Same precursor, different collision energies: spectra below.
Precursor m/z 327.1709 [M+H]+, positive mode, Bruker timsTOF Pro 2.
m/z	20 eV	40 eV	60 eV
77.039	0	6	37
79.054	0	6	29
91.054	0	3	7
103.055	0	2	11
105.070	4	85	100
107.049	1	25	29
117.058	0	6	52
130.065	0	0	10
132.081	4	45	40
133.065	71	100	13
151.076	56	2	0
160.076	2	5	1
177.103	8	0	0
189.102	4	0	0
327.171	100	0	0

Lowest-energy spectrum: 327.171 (C19H23N2O3+) on top. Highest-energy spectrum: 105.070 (C8H9+) on top.
Propose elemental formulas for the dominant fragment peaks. 151.076 C9H11O2+, 133.065 C9H9O+, 132.081 C9H10N+, 117.058 C8H7N+, 107.049 C7H7O+, 105.070 C8H9+, 103.055 C8H7+, 79.054 C6H7+
Which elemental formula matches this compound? C19H22N2O3
Proposed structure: C1CCC(C(=O)NCc2ccccc2OCCO)c2ncccc21
